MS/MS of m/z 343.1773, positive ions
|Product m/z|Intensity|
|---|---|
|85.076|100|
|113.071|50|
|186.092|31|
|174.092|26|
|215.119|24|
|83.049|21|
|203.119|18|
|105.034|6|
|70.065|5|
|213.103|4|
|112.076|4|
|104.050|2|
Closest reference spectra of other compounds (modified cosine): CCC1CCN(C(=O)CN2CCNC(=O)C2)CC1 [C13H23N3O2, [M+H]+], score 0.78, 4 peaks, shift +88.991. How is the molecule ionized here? [M+H]+. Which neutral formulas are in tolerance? C17H30Cl2F2 (+2.2 ppm), C18H22N4O3 (+2.4 ppm), C18H30O2S2 (+3.8 ppm), C13H28FN2O5P (-5.7 ppm), C17H26O7 (+6.3 ppm); 46 CHNOPSFCl formulas within 10 ppm. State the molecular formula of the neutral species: C18H22N4O3. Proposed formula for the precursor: C18H23N4O3+. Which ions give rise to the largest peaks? 215.119 C13H15N2O+, 186.092 C12H12NO+, 174.092 C11H12NO+, 113.071 C5H9N2O+, 85.076 C4H9N2+. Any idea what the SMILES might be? Cc1oc(-c2ccccc2)nc1CCNC(=O)CN1CCNC(=O)C1. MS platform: Bruker timsTOF Pro 2. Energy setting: 40 eV. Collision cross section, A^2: 182.8.
